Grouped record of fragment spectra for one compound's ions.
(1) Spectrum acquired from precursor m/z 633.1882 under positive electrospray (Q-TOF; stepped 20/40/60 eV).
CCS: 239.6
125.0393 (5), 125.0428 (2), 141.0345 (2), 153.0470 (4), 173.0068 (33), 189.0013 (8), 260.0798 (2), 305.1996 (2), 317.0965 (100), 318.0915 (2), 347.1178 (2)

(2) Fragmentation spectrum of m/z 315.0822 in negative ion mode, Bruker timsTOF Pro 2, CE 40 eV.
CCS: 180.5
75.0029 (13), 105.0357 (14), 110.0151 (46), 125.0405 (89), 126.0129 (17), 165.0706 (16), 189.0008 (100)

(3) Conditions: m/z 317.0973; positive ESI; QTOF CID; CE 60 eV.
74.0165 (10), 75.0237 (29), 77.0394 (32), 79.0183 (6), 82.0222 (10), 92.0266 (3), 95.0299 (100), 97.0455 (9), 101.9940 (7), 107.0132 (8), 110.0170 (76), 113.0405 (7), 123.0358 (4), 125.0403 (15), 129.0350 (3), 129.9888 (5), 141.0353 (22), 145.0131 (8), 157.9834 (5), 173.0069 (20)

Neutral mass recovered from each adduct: 316.0905 from 633.1882 as [2M+H]+; 316.0895 from 315.0822 as [M-H]-; 316.0900 from 317.0973 as [M+H]+.
{"formula": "C13H17FN2O4S", "fragments": "from the [M+H]+ precursor, 173.0069 C7H6FO2S+, 125.0403 C7H6FO+, 110.0170 C6H3FO+, 95.0299 C6H4F+, 82.0222 C5H3F+", "smiles": "N1CC(C)(C)C(NS(=O)(=O)c2ccc(OC)c(F)c2)C1=O"}
